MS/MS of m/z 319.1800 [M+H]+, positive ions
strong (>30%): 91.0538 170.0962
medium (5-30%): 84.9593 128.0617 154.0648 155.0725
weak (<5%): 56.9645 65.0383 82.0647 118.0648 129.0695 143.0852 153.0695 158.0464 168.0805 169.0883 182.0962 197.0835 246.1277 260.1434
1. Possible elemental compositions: C21H22N2O (-1.5 ppm), C16H22F4N2 (+2.6 ppm), C14H19FN8 (+3.3 ppm); 10 CHNOPSFCl formulas within 5 ppm
2. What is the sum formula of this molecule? C21H22N2O
3. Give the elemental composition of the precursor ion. C21H23N2O+
4. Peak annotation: 170.0962 C12H12N+, 155.0725 C11H9N+, 91.0538 C7H7+
5. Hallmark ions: 91.0538 = benzyl/tropylium
6. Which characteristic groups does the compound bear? amide, benzene ring
7. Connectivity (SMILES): Cc1ccc(-n2cccc2CC(=O)N(C)Cc2ccccc2)cc1
8. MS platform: Orbitrap ID-X
9. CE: NCE 60
